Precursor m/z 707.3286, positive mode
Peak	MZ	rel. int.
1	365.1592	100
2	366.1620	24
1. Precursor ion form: [2M+Na]+
2. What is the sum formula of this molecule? C18H22N4O3
3. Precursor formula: C36H44N8NaO6+
4. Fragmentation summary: 365.1592 C18H22N4NaO3+
5. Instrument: Bruker timsTOF Pro 2
6. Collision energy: 20 eV
7. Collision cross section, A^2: 279.3
